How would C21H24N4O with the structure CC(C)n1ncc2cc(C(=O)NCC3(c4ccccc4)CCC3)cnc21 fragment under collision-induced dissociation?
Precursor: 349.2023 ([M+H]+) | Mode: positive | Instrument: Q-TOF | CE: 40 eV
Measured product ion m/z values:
>30%: 148.0511 [C7H6N3O+], 279.1250 [C16H15N4O+], 307.1566 [C18H19N4O+]
5-30%: 91.0548 [C7H7+], 136.0511, 146.0357 [C7H4N3O+], 160.1125 [C11H14N+], 163.0619 [C7H7N4O+], 188.0824 [C10H10N3O+], 321.1719 [C19H21N4O+]
<5%: 117.0706 [C9H9+], 120.0561 [C6H6N3+], 175.0625 [C8H7N4O+], 262.0988 [C16H12N3O+], 349.2036 [C21H25N4O+]
